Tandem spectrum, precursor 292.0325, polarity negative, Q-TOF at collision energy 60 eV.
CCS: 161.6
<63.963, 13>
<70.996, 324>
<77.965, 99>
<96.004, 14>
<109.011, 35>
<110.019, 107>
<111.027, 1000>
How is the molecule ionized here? [M-H]-
Calculate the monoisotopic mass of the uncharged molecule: 293.0392
MolecularFormula: C10H15NO5S2
Interpreted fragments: 111.027 C6H7S-, 110.019 C6H6S-, 77.965 NO2S-
Double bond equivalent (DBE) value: 4
Anyone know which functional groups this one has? carboxylic acid, methoxy, sulfonamide, thiophene
SMILES: COCC(NS(=O)(=O)c1sc(C)cc1C)C(=O)O
What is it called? 2-(3,5-dimethylthiophene-2-sulfonamido)-3-methoxypropanoic acid
